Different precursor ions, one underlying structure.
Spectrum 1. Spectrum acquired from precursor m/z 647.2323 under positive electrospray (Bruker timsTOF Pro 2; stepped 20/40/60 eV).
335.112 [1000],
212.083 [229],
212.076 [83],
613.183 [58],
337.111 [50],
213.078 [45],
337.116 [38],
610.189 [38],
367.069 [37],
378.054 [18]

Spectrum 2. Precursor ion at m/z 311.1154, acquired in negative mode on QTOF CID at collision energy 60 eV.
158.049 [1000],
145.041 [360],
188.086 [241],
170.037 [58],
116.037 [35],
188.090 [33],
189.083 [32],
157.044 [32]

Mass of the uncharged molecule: 312.1215 from 647.2323 as [2M+Na]+; 312.1227 from 311.1154 as [M-H]-.
formula: C16H16N4O3
fragments: from the [2M+Na]+ precursor, 335.112 C16H16N4NaO3+, 213.078 C11H9N4O+
smiles: CN(Cc1nc2ccccc2c(=O)[nH]1)C(=O)NCc1ccco1
